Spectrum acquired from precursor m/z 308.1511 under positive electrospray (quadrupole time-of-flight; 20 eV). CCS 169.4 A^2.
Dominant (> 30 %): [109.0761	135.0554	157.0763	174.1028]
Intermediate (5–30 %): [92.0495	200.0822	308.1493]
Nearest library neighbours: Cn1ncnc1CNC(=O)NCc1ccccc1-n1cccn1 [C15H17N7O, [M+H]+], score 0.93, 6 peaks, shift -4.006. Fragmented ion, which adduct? [M+H]+. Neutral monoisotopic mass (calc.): 307.1433. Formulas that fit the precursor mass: C9H19ClFN9 (+0.7 ppm), C17H17N5O (+1.7 ppm), C8H20F3N5O4 (-9.5 ppm); 24 CHNOPSFCl formulas within 10 ppm. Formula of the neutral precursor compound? C17H17N5O. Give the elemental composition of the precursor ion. C17H18N5O+. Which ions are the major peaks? 200.0822 C11H10N3O+; 174.1028 C10H12N3+; 157.0763 C10H9N2+; 135.0554 C7H7N2O+; 109.0761 C6H9N2+. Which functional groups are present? urea, benzene ring, pyridine, pyrazole. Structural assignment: O=C(NCc1ccccn1)NCc1ccccc1-n1cccn1. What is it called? 1-{[2-(1H-pyrazol-1-yl)phenyl]methyl}-3-[(pyridin-2-yl)methyl]urea.
